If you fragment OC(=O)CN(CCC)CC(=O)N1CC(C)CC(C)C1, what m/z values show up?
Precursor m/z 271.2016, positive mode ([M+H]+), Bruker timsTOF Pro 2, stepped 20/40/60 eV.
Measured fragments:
# Product m/z,height [%]
88.040,6
102.056,4
102.092,11
114.128,11
126.129,4
130.087,100
225.197,15
271.202,43
Ion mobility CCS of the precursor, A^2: 167.4
